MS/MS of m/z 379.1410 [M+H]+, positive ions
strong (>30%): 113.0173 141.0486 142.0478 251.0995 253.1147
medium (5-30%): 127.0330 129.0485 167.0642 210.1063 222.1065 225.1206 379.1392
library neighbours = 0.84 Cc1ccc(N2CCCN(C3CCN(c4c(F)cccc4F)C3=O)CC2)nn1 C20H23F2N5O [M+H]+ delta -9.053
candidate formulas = C18H20F2N4OS (+3.0 ppm), C15H24FN2O6P (-5.0 ppm), C17H19F5N2O2 (-7.8 ppm), C11H25F2N4O4PS (+9.3 ppm); 124 CHNOPSFCl formulas within 10 ppm
formula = C18H20F2N4OS
smiles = C1CCN(c2nccs2)CCN1C1CCN(c2c(F)cccc2F)C1=O
name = 1-(2,6-difluorophenyl)-3-[4-(1,3-thiazol-2-yl)-1,4-diazepan-1-yl]pyrrolidin-2-one
instrument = Bruker timsTOF Pro 2
collision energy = 40 eV
ccs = 179.9
